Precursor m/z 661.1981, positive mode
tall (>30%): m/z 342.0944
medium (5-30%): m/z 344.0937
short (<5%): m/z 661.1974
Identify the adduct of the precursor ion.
[2M+Na]+
What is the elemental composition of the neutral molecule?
C17H18FNO2S
Which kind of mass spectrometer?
Bruker timsTOF Pro 2
CE:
20 eV
CCS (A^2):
266.6
